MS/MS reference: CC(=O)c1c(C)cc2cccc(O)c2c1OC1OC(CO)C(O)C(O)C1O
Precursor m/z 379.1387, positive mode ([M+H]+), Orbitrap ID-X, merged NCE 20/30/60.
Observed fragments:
85.028 7
143.085 9
171.080 42
184.052 7
199.075 50
217.086 100
229.086 11
241.086 8
